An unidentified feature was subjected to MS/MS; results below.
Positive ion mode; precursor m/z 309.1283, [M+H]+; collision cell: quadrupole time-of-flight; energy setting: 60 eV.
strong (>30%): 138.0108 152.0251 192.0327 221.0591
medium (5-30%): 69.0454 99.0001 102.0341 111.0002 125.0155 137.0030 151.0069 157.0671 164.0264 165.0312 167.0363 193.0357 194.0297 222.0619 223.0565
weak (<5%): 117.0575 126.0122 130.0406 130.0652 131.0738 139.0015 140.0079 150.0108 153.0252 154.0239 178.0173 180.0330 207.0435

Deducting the [M+H]+ adduct from the precursor gives 309.1283 - 1.0073 = 308.1210 Da.
At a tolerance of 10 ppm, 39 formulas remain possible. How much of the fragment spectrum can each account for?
C20H17FO2 -0.8 ppm, 50%
C12H21FN2O4S +1.4 ppm, 70%
C15H18ClFN4 +2.0 ppm, 80%
C13H14F2N6O +4.2 ppm, 70%
C9H19F3N2O6 +4.9 ppm, 43%
In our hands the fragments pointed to C15H18ClFN4: +2.0 ppm, RDBE 8.
Consistent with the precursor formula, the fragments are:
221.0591 C10H10ClN4+, loss of C5H9F
207.0435 C9H8ClN4+, loss of C6H11F
192.0327 C9H7ClN3+, loss of C6H12FN
152.0251 C9H2N3+, loss of C6H17ClFN
125.0155 C7H6Cl+, loss of C8H13FN4; chlorobenzyl
111.0002 C6H4Cl+, loss of C9H15FN4
Structural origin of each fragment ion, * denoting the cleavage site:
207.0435 *N(*)c1nnc(-c2ccccc2Cl)n1C
192.0327 *c1nnc(-c2ccccc2Cl)n1C
111.0002 *c1ccccc1Cl
Verdict: Cn1c(-c2ccccc2Cl)nnc1N1CCC(C)(F)CC1 (formula C15H18ClFN4).
